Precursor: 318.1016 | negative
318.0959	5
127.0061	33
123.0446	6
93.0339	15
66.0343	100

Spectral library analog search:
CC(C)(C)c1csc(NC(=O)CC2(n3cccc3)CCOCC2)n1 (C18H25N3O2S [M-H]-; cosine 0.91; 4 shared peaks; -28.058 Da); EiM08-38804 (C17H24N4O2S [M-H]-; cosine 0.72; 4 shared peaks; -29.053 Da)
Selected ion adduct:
[M-H]-
Formula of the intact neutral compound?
C16H18ClN3O2
Identify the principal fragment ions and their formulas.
123.0446 C7H7O2-; 66.0343 C4H4N-
Structure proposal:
O=C(CC1(n2cccc2)CCOCC1)Nc1ccc(Cl)cn1
Which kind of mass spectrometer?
Orbitrap ID-X
Collision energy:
45% (normalized)
